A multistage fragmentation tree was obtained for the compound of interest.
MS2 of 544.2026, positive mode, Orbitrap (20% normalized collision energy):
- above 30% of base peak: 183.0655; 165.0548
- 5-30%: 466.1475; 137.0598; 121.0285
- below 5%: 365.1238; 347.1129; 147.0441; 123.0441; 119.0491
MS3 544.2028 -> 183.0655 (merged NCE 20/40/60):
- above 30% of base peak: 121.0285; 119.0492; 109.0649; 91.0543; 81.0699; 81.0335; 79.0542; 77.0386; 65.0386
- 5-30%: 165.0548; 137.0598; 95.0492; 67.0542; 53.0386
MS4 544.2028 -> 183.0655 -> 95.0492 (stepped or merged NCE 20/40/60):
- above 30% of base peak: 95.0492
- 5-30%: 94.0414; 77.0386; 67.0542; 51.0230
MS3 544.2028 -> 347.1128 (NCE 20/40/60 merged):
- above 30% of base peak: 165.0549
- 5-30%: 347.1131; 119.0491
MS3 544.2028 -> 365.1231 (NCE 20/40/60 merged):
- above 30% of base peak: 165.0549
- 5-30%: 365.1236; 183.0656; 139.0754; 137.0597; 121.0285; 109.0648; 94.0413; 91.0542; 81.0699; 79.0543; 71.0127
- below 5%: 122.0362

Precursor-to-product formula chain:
C24H34NO13+ -(C15H23NO9)-> C9H11O4+ -(C3H4O3)-> C6H7O+
C24H34NO13+ -(C6H15NO6)-> C18H19O7+
C24H34NO13+ -(C6H13NO5)-> C18H21O8+
- PRECURSOR_TYPE: [M+NH4]+
- Formula: C24H30O13
- Name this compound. 6-O-Veratroylcatalpol
- Elucidated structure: COc1ccc(C(=O)OC2C3C=COC(OC4OC(CO)C(O)C(O)C4O)C3C3(CO)OC23)cc1OC
- Organism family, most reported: Plantaginaceae
